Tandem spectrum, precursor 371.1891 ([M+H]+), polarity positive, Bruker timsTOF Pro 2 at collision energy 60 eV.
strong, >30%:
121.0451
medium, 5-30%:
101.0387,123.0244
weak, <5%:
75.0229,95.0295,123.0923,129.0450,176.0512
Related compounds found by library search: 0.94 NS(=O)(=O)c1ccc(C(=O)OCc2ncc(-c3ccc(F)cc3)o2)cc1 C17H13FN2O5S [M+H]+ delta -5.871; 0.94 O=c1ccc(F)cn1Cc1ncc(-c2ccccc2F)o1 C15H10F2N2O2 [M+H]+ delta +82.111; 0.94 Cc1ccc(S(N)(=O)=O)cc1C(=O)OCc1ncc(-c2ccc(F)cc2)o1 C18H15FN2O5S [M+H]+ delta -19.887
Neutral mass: 370.1805
Formula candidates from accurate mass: C20H23FN4O2 (+3.6 ppm), C23H30S2 (+7.9 ppm), C16H34O5S2 (-7.9 ppm); 62 CHNOPSFCl formulas within 10 ppm
Which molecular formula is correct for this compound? C20H23FN4O2
Resolved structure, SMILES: Cc1nn(Cc2ncc(-c3ccc(F)cc3)o2)c(C)c1C1COCCN1C
